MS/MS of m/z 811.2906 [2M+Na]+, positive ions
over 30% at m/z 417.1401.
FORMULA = C20H21F3N2O3
PRECURSOR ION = C40H42F6N4NaO6+
INSTRUMENT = Bruker timsTOF Pro 2
COLLISION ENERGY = 60 eV
CCS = 282.6
